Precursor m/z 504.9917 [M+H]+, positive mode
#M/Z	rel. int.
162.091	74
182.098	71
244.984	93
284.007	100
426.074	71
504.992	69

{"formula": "C22H19Br2FN2O", "precursor_ion": "C22H20Br2FN2O+", "fragments": "426.074 C22H20BrFN2O+; 284.007 C15H11BrN+; 244.984 C12H8BrN+; 182.098 C10H13FNO+; 162.091 C10H12NO+", "name": "P7C3-A20", "smiles": "COc1cccc(NCC(F)Cn2c3ccc(Br)cc3c3cc(Br)ccc32)c1", "instrument": "Orbitrap ID-X", "collision_energy": "NCE 20%"}
